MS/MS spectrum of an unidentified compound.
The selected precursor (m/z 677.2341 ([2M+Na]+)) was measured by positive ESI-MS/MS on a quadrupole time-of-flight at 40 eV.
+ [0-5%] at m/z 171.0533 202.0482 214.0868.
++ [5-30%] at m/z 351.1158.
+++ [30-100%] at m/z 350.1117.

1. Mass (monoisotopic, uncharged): 327.1219
2. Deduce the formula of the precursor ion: C34H34N6NaO8+
3. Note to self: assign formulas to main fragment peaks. 350.1117 C17H17N3NaO4+
4. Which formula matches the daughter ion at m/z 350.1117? C17H17N3NaO4+
5. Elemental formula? C17H17N3O4
6. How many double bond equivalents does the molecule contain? 11
7. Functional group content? amide; methoxy; benzene ring; furan
8. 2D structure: COc1cccc(-c2noc(C(C)NC(=O)c3ccoc3C)n2)c1
